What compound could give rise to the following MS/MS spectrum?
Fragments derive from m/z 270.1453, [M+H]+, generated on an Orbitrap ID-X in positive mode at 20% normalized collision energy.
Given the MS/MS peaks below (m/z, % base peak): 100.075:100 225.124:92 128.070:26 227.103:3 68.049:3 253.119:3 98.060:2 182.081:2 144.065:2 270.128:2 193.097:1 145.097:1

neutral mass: 269.1376
precursor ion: C12H20N3O4+
fragments: 253.119 C12H17N2O4+, 227.103 C10H15N2O4+, 225.124 C11H17N2O3+, 128.070 C6H10NO2+, 100.075 C5H10NO+, 68.049 C4H6N+
formula: C12H19N3O4
rdbe: 5
groups: amide, lactam, methoxy, pyrrolidine
smiles: COC1CC(C(N)=O)N(C(=O)C2CC(=O)N(C)C2)C1
